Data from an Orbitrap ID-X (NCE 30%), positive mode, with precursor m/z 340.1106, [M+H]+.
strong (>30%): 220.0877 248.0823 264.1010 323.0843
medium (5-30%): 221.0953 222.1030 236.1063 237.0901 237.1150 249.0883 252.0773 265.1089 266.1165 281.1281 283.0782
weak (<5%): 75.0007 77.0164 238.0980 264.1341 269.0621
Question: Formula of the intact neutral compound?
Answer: C18H17N3O2S
Question: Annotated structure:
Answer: COc1cc2c(-c3ccccc3)c(C)oc2cc1C=NNC(N)=S
